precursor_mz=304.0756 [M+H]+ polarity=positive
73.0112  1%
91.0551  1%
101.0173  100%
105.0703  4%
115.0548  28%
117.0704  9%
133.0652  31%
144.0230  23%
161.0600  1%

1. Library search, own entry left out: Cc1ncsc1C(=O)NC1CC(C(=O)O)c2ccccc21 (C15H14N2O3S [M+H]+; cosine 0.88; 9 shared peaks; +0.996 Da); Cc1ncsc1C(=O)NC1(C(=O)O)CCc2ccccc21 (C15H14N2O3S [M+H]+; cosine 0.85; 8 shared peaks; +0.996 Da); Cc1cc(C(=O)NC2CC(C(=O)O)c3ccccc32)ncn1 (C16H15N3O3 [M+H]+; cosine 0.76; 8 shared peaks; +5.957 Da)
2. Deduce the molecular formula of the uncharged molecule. C14H13N3O3S
3. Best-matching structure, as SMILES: Cc1nnsc1C(=O)NC1CC(C(=O)O)c2ccccc21
4. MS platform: Bruker timsTOF Pro 2
5. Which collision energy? 40 eV
6. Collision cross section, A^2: 169.0
